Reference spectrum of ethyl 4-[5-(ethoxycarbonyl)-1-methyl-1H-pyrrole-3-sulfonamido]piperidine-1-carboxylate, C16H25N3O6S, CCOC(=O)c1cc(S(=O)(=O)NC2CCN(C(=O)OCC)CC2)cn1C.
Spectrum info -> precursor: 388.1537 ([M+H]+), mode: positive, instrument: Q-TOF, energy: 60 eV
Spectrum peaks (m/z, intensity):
[
168.067, 28%
152.071, 4%
140.035, 100%
128.072, 10%
124.040, 3%
112.113, 4%
96.046, 2%
84.082, 38%
82.066, 3%
80.050, 2%
79.043, 2%
78.035, 3%
]
CCS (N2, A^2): 189.4
